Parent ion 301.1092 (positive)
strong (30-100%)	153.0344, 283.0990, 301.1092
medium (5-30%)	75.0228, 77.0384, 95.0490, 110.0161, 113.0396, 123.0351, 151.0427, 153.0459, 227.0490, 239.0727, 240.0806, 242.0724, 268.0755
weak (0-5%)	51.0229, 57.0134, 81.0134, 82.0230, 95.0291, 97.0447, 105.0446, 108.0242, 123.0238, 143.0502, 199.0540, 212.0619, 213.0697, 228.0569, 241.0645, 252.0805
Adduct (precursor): [M+H]+. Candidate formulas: C15H13FN4O2 (-1.1 ppm), C9H21ClN4O3S (-1.2 ppm), C10H13F5N4O (+3.2 ppm), C12H19F3O3S (+4.1 ppm), C12H14F2N4O3 (-4.9 ppm); 25 CHNOPSFCl formulas within 5 ppm. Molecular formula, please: C15H13FN4O2. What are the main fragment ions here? 283.0990 C15H12FN4O+, 268.0755 C14H9FN4O+, 153.0344 C8H6FO2+, 151.0427 C8H6FNO+, 75.0228 C6H3+. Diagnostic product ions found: 77.0384 = phenyl. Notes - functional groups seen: amide; methoxy; benzene ring; pyridine; aryl fluoride. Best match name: 3-FLUORO-4-METHOXY-N-{3-METHYL-[1,2,4]TRIAZOLO[4,3-A]PYRIDIN-8-YL}BENZAMIDE. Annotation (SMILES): COc1ccc(C(=O)Nc2cccn3c(C)nnc23)cc1F. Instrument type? Orbitrap ID-X, MSn scans merged into one pseudo-MS2. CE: merged NCE 20/30/40/60.
